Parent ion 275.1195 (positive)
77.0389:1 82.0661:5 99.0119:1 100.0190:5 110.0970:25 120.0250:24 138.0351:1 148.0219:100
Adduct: [M+H]+. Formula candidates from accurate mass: C15H15FN2O2 (+1.7 ppm), C13H20FO3P (-4.3 ppm), C9H17F3N2O4 (-6.6 ppm); 25 CHNOPSFCl formulas within 10 ppm. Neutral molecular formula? C15H15FN2O2. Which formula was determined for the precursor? C15H16FN2O2+. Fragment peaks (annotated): 148.0219 C8H3FNO+, 120.0250 C7H3FN+, 110.0970 C7H12N+. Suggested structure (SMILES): N#Cc1cc(C(=O)N2CCCC3OCCC32)ccc1F. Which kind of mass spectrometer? Bruker timsTOF Pro 2. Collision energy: 40 eV. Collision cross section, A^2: 165.0.
